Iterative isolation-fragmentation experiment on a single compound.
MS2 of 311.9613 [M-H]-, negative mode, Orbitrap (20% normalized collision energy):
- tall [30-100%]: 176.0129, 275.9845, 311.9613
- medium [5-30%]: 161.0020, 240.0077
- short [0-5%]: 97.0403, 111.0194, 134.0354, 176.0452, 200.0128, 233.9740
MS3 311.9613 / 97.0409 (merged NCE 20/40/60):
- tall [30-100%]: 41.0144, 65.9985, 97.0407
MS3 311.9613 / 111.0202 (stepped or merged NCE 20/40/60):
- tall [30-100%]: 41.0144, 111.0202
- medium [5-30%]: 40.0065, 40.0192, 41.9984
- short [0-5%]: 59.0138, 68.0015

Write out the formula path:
C8H8Cl2N3O4S-, minus C4H3Cl2NO3S gives C4H5N2O-
Question: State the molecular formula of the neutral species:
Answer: C8H9Cl2N3O4S
Question: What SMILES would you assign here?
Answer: O=C(NS(=O)(=O)c1c(N)noc1C)C1CC1(Cl)Cl
